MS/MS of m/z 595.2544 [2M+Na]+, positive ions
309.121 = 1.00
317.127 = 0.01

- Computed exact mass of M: 286.1317
- From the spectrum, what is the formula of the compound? C16H18N2O3
- Instrument: Bruker timsTOF Pro 2
- CE: 40 eV
- CCS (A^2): 238.6
